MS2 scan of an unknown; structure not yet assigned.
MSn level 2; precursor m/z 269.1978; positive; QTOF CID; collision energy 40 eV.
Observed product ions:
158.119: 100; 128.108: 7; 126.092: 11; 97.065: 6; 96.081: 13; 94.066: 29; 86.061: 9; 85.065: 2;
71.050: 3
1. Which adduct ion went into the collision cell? [M+H]+
2. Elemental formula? C13H24N4O2
3. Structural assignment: CCn1c(C)nnc1CN1CC(OC)CC1COC
